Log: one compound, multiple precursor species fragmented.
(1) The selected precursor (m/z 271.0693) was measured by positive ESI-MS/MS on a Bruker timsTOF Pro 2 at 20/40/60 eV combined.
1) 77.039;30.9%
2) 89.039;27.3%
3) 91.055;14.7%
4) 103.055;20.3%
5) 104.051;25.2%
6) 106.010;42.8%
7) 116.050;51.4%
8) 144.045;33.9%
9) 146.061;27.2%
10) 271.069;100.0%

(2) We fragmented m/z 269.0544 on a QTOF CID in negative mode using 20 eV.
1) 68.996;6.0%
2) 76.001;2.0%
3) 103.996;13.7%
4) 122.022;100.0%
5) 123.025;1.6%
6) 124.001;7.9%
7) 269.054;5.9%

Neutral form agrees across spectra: 270.0620 from 271.0693 as [M+H]+, 270.0617 from 269.0544 as [M-H]-.
{"formula": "C12H9F3N2O2", "fragments": "from the [M+H]+ precursor, 106.010 C3H2F2NO+; 77.039 C6H5+", "smiles": "O=C(NCC(F)(F)F)c1cc(-c2ccccc2)no1"}
